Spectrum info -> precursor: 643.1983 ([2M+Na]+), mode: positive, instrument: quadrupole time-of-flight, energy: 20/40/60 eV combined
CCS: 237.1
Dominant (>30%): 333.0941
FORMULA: C14H13F3N4O
